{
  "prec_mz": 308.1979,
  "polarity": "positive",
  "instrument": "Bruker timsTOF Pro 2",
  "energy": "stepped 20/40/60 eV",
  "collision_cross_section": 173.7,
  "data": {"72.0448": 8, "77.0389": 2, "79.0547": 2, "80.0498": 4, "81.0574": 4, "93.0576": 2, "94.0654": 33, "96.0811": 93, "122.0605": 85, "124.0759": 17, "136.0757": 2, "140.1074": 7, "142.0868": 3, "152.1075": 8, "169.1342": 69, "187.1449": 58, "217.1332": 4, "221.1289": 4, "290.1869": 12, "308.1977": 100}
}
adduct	[M+H]+
candidate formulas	C16H25N3O3 (+3.4 ppm), C14H27F2N3S (+4.1 ppm), C16H25F4N (-5.5 ppm), C9H22FN9O2 (+8.4 ppm); 15 CHNOPSFCl formulas within 10 ppm
formula	C16H25N3O3
fragments	290.1869 C16H24N3O2+, 187.1449 C9H19N2O2+, 169.1342 C9H17N2O+, 124.0759 C7H10NO+, 122.0605 C7H8NO+, 96.0811 C6H10N+, 94.0654 C6H8N+, 72.0448 C3H6NO+
neutral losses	H2O (water) to 290.1869
smiles	Cc1ccc(O)c(CN2CCCC(O)(CC(=O)N(C)C)C2)n1
